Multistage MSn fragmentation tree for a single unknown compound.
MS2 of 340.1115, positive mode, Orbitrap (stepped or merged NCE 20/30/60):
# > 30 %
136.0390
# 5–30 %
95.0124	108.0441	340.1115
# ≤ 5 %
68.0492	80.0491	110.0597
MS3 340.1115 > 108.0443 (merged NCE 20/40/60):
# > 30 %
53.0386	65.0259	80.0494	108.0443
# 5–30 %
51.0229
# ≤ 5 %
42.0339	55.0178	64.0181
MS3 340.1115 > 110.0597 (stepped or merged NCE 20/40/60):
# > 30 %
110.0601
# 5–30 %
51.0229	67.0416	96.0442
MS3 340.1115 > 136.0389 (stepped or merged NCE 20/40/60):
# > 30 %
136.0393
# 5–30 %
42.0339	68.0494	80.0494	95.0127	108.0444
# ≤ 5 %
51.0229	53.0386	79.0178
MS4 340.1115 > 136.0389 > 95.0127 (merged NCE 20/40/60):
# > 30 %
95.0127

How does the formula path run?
C18H18N3O2S+ -(C12H12N2OS)-> C6H6NO+
C18H18N3O2S+ -(C12H10N2OS)-> C6H8NO+
C18H18N3O2S+ -(C11H12N2S)-> C7H6NO2+ -(C2H3N)-> C5H3O2+
- What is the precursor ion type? [M+H]+
- What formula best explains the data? C18H17N3O2S
- Inferred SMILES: Cc1ccc(-c2nc(NC(=O)c3ccc(=O)n(C)c3)sc2C)cc1
